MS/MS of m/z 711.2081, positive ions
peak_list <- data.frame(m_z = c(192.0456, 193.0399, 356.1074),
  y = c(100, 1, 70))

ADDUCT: [2M+H]+
NEUTRAL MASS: 355.1002
FORMULA: C15H18FN3O4S
GROUPS: amide; lactam; sulfonamide; benzene ring; pyrrolidine; aryl fluoride
SMILES: CNS(=O)(=O)C1CCN(C(=O)c2cc3c(cc2F)NC(=O)CC3)C1
INSTRUMENT: Bruker timsTOF Pro 2
COLLISION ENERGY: 40 eV
CCS: 242.1
